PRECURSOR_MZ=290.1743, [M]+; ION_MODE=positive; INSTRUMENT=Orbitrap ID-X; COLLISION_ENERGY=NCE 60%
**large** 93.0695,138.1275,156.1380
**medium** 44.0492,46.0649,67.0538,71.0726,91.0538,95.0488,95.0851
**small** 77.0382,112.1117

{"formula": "C17H24NO3+", "diagnostic_ions": "91.0538 = benzyl/tropylium; 77.0382 = phenyl", "class": "Alkaloids and derivatives > Tropane alkaloids", "smiles": "C[N+]1(C)C2CCC1CC(OC(=O)C(O)c1ccccc1)C2", "name": "Methylhomatropine"}
